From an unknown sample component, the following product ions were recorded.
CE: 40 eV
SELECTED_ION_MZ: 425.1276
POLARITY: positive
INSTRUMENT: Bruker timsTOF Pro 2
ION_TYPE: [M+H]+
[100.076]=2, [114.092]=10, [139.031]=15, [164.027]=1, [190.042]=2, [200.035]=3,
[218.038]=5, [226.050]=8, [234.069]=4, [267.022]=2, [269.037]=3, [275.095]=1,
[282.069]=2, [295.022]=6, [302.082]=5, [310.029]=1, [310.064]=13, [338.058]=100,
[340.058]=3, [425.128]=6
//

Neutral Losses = C4H9NO (morpholine) to 338.058
Formula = C23H21ClN2O4
Smiles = O=C1c2oc3ccccc3c(=O)c2C(c2cccc(Cl)c2)N1CCN1CCOCC1
